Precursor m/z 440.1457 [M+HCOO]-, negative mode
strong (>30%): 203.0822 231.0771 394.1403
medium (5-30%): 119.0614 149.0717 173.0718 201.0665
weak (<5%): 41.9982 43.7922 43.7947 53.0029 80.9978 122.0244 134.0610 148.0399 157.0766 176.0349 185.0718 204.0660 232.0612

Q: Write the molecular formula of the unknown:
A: C21H21N3O5
Q: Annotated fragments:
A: 394.1403 C21H20N3O5-, 231.0771 C12H11N2O3-, 203.0822 C11H11N2O2-, 173.0718 C10H9N2O-, 149.0717 C8H9N2O-
Q: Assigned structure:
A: c12cc(N3CC(C(=O)Nc4cnc5c(c4)COCC5)CC3=O)ccc1OCCO2
Q: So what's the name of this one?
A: 1-(2,3-dihydro-1,4-benzodioxin-6-yl)-5-oxo-N-{5H,7H,8H-pyrano[4,3-b]pyridin-3-yl}pyrrolidine-3-carboxamide
Q: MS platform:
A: Orbitrap ID-X, MSn scans merged into one pseudo-MS2
Q: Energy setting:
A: merged NCE 15/20/40/60
